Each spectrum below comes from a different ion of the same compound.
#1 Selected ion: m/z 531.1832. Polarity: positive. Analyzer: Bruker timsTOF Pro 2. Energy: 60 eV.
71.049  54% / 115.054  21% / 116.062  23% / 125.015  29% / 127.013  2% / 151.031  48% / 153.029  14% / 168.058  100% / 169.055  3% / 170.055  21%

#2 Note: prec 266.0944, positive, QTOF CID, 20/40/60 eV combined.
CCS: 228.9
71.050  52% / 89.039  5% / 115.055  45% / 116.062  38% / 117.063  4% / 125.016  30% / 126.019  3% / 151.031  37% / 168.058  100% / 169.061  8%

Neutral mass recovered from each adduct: 265.0880 from 531.1832 as [2M+H]+; 265.0871 from 266.0944 as [M+H]+.
FORMULA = C14H16ClNO2
FRAGMENTS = from the [M+H]+ precursor, 168.058 C9H11ClN+; 151.031 C9H8Cl+; 116.062 C9H8+; 115.055 C9H7+; 71.050 C4H7O+
NAME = N-[(1R,2S)-2-(3-chlorophenyl)cyclopropyl]oxolane-2-carboxamide
SMILES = O=C(NC1CC1c1cccc(Cl)c1)C1CCCO1
